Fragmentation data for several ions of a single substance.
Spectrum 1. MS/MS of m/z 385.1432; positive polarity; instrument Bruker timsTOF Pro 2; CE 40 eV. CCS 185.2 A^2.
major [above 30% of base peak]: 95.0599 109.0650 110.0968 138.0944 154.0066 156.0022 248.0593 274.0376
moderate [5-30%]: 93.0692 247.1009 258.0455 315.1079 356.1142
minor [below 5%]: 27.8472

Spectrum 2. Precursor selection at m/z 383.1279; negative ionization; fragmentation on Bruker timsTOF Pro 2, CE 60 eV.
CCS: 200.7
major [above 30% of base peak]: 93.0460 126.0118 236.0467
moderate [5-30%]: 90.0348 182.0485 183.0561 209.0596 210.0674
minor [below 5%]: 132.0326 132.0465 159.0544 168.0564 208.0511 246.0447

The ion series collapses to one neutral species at 384.1359 from 385.1432 as [M+H]+, 384.1352 from 383.1279 as [M-H]-.
- Molecular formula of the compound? C20H21ClN4O2
- Fragmentation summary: from the [M-H]- precursor, 236.0467 C13H6N3O2-, 210.0674 C12H8N3O-, 126.0118 C6H5ClN-, 93.0460 C5H5N2-, 90.0348 C6H4N-
- Structure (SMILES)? c1cncc(NC(=O)c2ccc(NC(=O)C3CC34CCNCC4)cc2Cl)c1
